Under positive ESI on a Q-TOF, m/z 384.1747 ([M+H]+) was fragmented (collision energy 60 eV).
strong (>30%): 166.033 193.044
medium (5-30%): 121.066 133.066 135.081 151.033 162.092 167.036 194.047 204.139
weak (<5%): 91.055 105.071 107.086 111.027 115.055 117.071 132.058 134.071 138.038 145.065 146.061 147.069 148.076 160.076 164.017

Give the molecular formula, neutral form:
C21H25N3O2S
Inferred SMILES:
CCCOc1ccc2c(c1)CCN(Cc1nc3sc(C)c(C)c3c(=O)[nH]1)C2
